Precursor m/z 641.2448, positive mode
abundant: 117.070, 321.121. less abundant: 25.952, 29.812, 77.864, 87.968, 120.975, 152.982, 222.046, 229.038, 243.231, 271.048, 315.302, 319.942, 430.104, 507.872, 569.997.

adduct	[2M+H]+
neutral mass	320.1195
formula	C16H20N2O3S
precursor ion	C32H41N4O6S2+
smiles	Cc1noc(C)c1CCNS(=O)(=O)c1ccc2c(c1)CCC2
instrument	Bruker timsTOF Pro 2
collision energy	60 eV
ccs	236.2
